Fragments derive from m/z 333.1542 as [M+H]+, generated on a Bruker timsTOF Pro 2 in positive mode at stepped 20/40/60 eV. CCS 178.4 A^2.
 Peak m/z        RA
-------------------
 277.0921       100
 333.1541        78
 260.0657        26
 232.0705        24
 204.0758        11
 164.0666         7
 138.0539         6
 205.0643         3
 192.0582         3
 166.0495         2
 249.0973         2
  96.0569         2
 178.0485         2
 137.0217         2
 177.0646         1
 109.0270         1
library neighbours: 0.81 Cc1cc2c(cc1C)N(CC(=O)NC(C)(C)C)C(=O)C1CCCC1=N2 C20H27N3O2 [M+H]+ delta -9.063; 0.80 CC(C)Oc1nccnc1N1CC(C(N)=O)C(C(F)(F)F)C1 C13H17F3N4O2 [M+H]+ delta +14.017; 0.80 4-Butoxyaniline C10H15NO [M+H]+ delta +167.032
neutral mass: 332.1460
formula: C14H19F3N4O2
fragments: 277.0921 C10H12F3N4O2+; 260.0657 C10H9F3N3O2+; 232.0705 C9H9F3N3O+; 204.0758 C10H10N3O2+
smiles: CC(C)COc1cncc(N2CC(C(N)=O)C(C(F)(F)F)C2)n1
